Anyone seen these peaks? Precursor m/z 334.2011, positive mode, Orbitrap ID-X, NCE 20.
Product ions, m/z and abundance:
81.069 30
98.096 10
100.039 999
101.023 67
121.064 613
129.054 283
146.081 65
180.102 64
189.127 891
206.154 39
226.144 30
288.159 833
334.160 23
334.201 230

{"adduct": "[M+H]+", "neutral_mass": "333.1940", "candidate_formulas": "C19H27NO4 (-0.6 ppm), C12H27N7O2S (-2.6 ppm), C20H28FNS (+3.5 ppm); 13 CHNOPSFCl formulas within 5 ppm", "formula": "C19H27NO4", "precursor_ion": "C19H28NO4+", "fragments": "288.159 C17H22NO3+; 189.127 C13H17O+; 100.039 C4H6NO2+", "neutral_losses": "C2H6O (ethanol) to 288.159", "smiles": "CCOC(=O)CCC(=O)NCC1(c2ccc(OC)cc2)CCCC1"}
